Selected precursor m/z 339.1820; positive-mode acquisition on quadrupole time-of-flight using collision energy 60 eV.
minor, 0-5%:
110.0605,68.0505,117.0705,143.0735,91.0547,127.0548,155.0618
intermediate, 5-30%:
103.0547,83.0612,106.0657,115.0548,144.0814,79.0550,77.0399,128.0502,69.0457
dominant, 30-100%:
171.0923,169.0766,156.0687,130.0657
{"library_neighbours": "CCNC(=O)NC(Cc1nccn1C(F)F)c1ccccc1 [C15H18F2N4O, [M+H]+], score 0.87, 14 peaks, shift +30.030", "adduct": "[M+H]+", "formula": "C19H22N4O2", "fragments": "171.0923 C11H11N2+; 169.0766 C11H9N2+; 130.0657 C9H8N+; 103.0547 C8H7+; 83.0612 C4H7N2+", "smiles": "Cc1noc(C)c1CCC(=O)NC(Cc1ncc[nH]1)c1ccccc1"}
